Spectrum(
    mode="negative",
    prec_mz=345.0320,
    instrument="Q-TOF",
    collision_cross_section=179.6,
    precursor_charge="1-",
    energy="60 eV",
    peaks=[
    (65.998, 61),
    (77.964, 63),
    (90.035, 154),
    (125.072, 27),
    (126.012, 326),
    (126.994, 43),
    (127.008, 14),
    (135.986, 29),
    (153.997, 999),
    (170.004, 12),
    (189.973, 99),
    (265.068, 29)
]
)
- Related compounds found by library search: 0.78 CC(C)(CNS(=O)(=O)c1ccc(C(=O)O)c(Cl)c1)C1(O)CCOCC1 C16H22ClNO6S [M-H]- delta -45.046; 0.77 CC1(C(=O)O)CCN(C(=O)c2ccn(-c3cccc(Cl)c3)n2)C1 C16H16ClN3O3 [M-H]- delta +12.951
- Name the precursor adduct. [M-H]-
- Possible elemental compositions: C13H15ClN2O5S (+0.7 ppm), C8H16Cl2N6O3S (+3.2 ppm), C8H13Cl2FN6O4 (+9.7 ppm); 136 CHNOPSFCl formulas within 10 ppm
- What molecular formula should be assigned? C13H15ClN2O5S
- Formula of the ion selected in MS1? C13H14ClN2O5S-
- MS2 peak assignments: 189.973 C6H5ClNO2S-; 153.997 C6H4NO2S-; 126.994 C6H4ClO-; 77.964 NO2S-
- SMILES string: CC1(CNS(=O)(=O)c2ccc(C(=O)O)c(Cl)c2)CCC(=O)N1
- Name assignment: 2-chloro-4-{[(2-methyl-5-oxopyrrolidin-2-yl)methyl]sulfamoyl}benzoic acid
